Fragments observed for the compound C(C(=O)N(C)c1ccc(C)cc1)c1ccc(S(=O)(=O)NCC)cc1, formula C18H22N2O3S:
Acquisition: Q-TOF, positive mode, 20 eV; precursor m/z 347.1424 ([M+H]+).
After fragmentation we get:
**above 30% of base peak** 120.0816 [C8H10N+] 347.1433 [C18H23N2O3S+]
**5-30%** 132.0818 [C9H10N+] 234.0323 238.1234 [C16H16NO+] 302.0851 [C16H16NO3S+]
**below 5%** 210.1282 [C15H16N+] 236.0280 240.1371 [C16H18NO+] 266.1282 304.1009 [C16H18NO3S+]
